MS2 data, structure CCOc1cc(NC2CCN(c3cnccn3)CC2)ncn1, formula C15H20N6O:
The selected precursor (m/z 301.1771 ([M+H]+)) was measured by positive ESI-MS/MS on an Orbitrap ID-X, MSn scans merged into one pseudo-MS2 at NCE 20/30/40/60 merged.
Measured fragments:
[45.045] 0.02 / [52.018] 0.55 / [55.054] 0.11 / [67.054] 0.03 / [79.029] 0.17 / [81.045] 0.14 / [97.040] 0.37 / [107.060] 0.04 / [108.056] 1.00 / [112.050] 0.02 / [123.091] 0.03 / [124.050] 0.02 / [134.071] 0.21 / [156.102] 0.02 / [162.103] 0.75 / [301.177] 0.51
